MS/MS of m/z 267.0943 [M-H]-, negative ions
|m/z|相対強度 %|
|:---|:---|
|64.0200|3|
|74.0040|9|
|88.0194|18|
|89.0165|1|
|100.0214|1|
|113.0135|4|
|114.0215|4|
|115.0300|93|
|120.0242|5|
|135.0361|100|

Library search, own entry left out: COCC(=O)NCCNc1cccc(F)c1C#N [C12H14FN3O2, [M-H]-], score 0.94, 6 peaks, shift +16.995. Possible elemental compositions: C16H13FN2O (+1.4 ppm), C9H21N2O3PS (+2.0 ppm), C12H22Cl2O2 (+7.1 ppm); 24 CHNOPSFCl formulas within 10 ppm. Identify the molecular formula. C16H13FN2O. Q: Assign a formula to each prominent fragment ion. 135.0361 C7H4FN2-, 115.0300 C7H3N2-, 88.0194 C6H2N-. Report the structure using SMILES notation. N#Cc1c(F)cccc1NC1c2ccccc2CC1O. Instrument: Bruker timsTOF Pro 2. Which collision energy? 60 eV. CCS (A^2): 160.7.
